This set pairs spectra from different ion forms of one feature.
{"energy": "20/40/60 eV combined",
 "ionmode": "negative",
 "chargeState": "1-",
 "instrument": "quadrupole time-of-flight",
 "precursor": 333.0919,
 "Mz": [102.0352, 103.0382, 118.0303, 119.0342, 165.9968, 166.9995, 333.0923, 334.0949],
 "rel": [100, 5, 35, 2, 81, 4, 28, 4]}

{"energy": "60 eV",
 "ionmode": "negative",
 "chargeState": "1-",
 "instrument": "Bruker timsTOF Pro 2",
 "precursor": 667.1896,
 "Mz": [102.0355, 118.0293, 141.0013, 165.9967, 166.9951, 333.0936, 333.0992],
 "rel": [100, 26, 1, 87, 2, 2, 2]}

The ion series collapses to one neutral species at 334.0992 from 333.0919 as [M-H]-, 334.0984 from 667.1896 as [2M-H]-.
- Identify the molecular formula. C16H18N2O4S
- Main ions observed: from the [M-H]- precursor, 165.9968 C7H4NO2S-, 102.0352 C7H4N-
- Best-matching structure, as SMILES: N#Cc1ccccc1S(=O)(=O)N1C(C(=O)O)CC2CCCCC21
